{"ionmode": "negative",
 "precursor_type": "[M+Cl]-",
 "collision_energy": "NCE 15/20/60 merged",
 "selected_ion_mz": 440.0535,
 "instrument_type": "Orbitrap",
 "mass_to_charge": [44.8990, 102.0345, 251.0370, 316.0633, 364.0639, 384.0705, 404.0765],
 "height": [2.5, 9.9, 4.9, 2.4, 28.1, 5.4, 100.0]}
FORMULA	C20H15ClF3N3O
SMILES	N#Cc1ccc(C2(C3CC3)c3cc(Cl)ccc3NC(=O)N2CC(F)(F)F)cc1
